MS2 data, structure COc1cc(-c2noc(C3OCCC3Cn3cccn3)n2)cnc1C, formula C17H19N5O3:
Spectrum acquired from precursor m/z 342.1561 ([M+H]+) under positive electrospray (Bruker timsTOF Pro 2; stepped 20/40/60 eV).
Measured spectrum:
strong (>30%): 342.157 149.072 83.049 134.048
medium (5-30%): 151.087 176.082 105.045 164.082 106.053 122.061
weak (<5%): 165.066 121.077 179.082 107.037
